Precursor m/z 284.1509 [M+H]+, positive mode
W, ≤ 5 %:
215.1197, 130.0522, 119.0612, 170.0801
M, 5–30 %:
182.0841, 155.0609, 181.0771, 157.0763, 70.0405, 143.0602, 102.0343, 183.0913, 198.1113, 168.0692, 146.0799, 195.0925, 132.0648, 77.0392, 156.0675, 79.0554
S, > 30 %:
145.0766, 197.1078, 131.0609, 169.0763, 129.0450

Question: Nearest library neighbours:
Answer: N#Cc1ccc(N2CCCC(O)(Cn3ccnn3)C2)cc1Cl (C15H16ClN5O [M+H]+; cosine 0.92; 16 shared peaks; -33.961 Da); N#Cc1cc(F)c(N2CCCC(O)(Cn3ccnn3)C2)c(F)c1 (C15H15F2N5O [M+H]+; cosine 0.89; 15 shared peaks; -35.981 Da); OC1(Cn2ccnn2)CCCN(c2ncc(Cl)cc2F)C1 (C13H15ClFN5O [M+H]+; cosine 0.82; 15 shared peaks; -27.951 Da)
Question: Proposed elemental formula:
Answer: C15H17N5O
Question: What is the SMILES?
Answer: N#Cc1ccc(N2CCCC(O)(Cn3ccnn3)C2)cc1
Question: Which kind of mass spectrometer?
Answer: Bruker timsTOF Pro 2
Question: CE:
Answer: 40 eV
Question: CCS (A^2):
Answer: 175.9
